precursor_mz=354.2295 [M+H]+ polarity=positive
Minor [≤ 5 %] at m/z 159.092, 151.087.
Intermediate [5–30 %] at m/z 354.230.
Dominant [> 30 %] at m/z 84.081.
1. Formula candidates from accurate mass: C12H29ClFN9 (+1.1 ppm), C17H28FN5O2 (-1.4 ppm), C20H27N5O (+1.9 ppm); 22 CHNOPSFCl formulas within 10 ppm
2. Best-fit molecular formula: C20H27N5O
3. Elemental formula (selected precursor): C20H28N5O+
4. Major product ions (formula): 84.081 C5H10N+
5. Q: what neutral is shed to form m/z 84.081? C15H18N4O
6. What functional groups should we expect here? amide, secondary amine, benzene ring, piperidine
7. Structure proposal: CC(C)(C)C1CN(C(=O)c2cn(C3CCCNC3)nn2)c2ccccc21
8. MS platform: Bruker timsTOF Pro 2
9. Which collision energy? stepped 20/40/60 eV
10. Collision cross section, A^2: 186.7
